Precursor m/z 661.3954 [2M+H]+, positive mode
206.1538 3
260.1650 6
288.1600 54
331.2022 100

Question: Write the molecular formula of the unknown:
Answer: C19H26N2O3
Question: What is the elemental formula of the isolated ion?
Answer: C38H53N4O6+
Question: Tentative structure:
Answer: CN1CC(C(=O)N2CCC(OCCCc3ccccc3)C2)CC1=O
Question: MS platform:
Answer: Bruker timsTOF Pro 2
Question: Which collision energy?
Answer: stepped 20/40/60 eV
Question: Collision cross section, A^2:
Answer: 251.4
